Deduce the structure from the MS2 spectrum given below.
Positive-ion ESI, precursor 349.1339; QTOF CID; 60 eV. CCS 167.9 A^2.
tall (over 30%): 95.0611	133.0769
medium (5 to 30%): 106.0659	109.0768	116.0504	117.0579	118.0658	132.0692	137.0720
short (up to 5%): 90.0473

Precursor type [M+H]+; M(neutral) = 349.1339 - 1.0073 = 348.1266 Da.
Mass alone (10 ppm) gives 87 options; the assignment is C16H20N4O3S, error +2.9 ppm, RDBE 9.
Fragment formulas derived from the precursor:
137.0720 C7H9N2O+, loss of C9H12N2O2S
133.0769 C8H9N2+, loss of C8H12N2O3S
117.0579 C8H7N+, loss of C8H14N3O3S
116.0504 C8H6N+, loss of C8H15N3O3S
109.0768 C6H9N2+, loss of C10H12N2O3S
106.0659 C7H8N+, loss of C9H13N3O3S
95.0611 C5H7N2+, loss of C11H14N2O3S
The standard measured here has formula C16H20N4O3S and structure Cn1cc(CCC(=O)Nc2cccc3c2CCN3S(C)(=O)=O)cn1.
